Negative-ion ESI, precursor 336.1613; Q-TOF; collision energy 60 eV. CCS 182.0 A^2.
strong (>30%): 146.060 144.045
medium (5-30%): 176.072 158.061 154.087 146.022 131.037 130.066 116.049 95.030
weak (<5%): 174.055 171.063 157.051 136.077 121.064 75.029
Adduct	[M-H]-
Neutral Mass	337.1689
Precursor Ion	C18H23FNO4-
Formula	C18H24FNO4
Rdbe	7
Smiles	c1ccc(C(C)(OC)C(=O)N2CCC(CCC(=O)O)CC2)c(F)c1
